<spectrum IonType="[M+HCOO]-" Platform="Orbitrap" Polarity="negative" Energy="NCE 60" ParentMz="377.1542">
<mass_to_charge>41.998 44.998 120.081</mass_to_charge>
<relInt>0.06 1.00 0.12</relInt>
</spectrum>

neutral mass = 332.1558
formula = C18H24N2O2S
fragments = 41.998 CNO-
diagnostic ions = 41.998 = cyanate
smiles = O=C(NCCC(CCO)c1cccs1)Nc1ccc(C)c(C)c1
